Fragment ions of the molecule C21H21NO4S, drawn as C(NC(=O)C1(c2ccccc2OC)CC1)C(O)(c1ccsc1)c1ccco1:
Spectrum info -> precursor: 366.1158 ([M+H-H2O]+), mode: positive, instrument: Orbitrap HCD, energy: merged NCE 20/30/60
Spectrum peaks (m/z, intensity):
m/z 91.0539 rel_int 83 assignment C7H7+
m/z 107.0488 rel_int 6 assignment C7H7O+
m/z 115.0539 rel_int 3 assignment C9H7+
m/z 117.0695 rel_int 5 assignment C9H9+
m/z 119.0852 rel_int 11 assignment C9H11+
m/z 129.0695 rel_int 2 assignment C10H9+
m/z 132.0566 rel_int 6 assignment C9H8O+
m/z 147.0802 rel_int 100 assignment C10H11O+
m/z 175.0753 rel_int 43 assignment C11H11O2+
m/z 366.1148 rel_int 11 assignment C21H20NO3S+
